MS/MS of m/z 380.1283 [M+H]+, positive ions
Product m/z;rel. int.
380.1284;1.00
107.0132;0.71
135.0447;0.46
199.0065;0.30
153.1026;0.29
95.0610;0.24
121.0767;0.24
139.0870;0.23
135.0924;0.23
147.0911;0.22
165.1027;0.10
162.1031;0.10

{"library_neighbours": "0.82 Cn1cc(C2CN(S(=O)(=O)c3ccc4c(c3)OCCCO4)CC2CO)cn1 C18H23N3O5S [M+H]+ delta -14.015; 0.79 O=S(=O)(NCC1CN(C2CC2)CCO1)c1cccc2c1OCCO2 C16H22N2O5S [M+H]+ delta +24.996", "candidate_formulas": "C10H18F5N7OS (-0.9 ppm), C11H20F3N3O8 (+2.0 ppm), C17H21N3O5S (+2.2 ppm), C17H18FN3O6 (+8.1 ppm); 121 CHNOPSFCl formulas within 10 ppm", "formula": "C17H21N3O5S", "fragments": "199.0065 C8H7O4S+; 153.1026 C8H13N2O+; 139.0870 C7H11N2O+; 135.0924 C8H11N2+; 135.0447 C8H7O2+; 121.0767 C7H9N2+; 107.0132 C6H3O2+; 95.0610 C5H7N2+", "smiles": "Cn1cc(C2CN(S(=O)(=O)c3cccc4c3OCCO4)CC2CO)cn1", "instrument": "Bruker timsTOF Pro 2", "collision_energy": "20/40/60 eV combined", "ccs": "189.3"}
